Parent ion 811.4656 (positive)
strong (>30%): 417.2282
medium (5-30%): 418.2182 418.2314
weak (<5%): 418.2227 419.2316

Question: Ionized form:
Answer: [2M+Na]+
Question: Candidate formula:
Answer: C23H30N4O2
Question: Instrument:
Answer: Bruker timsTOF Pro 2
Question: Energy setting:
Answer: 40 eV
